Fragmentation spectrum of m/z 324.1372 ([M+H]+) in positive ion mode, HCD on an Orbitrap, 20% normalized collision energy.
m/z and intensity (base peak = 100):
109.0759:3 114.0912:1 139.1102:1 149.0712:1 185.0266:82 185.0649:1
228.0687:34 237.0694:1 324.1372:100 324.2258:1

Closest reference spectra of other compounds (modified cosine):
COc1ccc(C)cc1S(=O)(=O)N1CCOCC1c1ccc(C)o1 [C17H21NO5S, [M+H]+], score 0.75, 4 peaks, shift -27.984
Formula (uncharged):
C15H21N3O3S
Fragment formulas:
228.0687 C10H14NO3S+, 185.0266 C8H9O3S+
Inferred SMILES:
CCOc1ccc(S(=O)(=O)N(C)Cc2cnn(CC)c2)cc1
